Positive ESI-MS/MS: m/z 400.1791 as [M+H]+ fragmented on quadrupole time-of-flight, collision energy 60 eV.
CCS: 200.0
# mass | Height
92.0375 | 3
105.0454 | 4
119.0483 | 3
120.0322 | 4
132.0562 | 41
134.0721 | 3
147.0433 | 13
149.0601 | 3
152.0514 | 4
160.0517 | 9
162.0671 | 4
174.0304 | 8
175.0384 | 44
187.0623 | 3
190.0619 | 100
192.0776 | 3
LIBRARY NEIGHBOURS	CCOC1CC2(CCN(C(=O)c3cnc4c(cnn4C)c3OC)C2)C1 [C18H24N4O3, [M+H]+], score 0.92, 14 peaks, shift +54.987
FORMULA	C20H22FN5O3
SMILES	COc1cc(N2CCN(C(=O)c3cnc4c(cnn4C)c3OC)CC2)ccc1F
